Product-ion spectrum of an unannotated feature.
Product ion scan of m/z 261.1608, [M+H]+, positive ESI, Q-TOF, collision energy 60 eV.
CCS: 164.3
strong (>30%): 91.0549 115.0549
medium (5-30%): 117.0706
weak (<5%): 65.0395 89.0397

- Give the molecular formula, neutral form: C15H20N2O2
- Tentative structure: CC1OCCN(CC=Cc2ccccc2)C1C(N)=O
- Chemical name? (2R,3S)-2-methyl-4-(3-phenylprop-2-en-1-yl)morpholine-3-carboxamide
